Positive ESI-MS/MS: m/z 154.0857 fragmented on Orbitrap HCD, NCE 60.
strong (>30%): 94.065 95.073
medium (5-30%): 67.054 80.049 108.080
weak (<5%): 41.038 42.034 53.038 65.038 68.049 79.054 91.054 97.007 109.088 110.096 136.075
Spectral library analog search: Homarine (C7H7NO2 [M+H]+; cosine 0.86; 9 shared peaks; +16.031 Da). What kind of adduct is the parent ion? [M+H]+. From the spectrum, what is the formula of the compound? C8H11NO2. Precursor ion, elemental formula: C8H12NO2+. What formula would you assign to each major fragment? 110.096 C7H12N+; 108.080 C7H10N+; 95.073 C6H9N+; 94.065 C6H8N+; 80.049 C5H6N+. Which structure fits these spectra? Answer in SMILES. Cc1cc(C(=O)O)c(C)n1C.
